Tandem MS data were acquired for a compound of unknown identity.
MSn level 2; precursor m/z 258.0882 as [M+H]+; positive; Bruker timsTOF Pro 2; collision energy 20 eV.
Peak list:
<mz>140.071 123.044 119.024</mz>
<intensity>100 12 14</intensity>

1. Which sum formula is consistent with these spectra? C13H11N3O3
2. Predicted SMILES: COc1ccc(O)c(NC(=O)c2cc(C#N)c[nH]2)c1
